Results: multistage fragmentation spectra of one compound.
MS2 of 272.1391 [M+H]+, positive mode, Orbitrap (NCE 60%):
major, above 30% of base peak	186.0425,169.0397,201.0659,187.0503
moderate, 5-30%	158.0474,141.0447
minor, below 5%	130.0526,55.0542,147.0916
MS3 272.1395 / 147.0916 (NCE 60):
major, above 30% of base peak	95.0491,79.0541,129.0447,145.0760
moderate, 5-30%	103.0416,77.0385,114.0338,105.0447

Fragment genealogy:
C15H18N3O2+, minus C6H7NO2 gives C9H11N2+
1. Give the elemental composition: C15H17N3O2
2. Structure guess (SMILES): COc1ccc2cc(NC(=O)N3CCCC3)ccc2n1
